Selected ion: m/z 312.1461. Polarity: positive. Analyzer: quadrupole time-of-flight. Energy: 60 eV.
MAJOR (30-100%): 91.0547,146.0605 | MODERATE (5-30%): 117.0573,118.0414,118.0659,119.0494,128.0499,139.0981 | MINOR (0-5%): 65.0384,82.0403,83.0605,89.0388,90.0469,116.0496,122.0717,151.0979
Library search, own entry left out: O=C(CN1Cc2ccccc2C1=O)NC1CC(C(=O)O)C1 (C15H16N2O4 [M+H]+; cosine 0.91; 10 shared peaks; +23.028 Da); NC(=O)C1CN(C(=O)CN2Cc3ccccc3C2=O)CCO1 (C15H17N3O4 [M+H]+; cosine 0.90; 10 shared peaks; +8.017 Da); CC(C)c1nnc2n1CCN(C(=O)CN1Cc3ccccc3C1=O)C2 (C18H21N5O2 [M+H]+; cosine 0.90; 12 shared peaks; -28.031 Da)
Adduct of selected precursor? [M+H]+
Give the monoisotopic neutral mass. 311.1382
Possible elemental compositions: C16H17N5O2 (+1.9 ppm), C15H21NO6 (+6.2 ppm), C13H21N5O2S (-8.9 ppm), C11H15F2N9 (-9.7 ppm), C14H27Cl2NO2 (-9.8 ppm); 29 CHNOPSFCl formulas within 10 ppm
Which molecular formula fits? C16H17N5O2
Connectivity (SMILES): c1cccc2c1CN(CC(=O)Nc1nnc(C3CC3)n1C)C2=O
What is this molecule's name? N-(5-cyclopropyl-4-methyl-4H-1,2,4-triazol-3-yl)-2-(1-oxo-2,3-dihydro-1H-isoindol-2-yl)acetamide
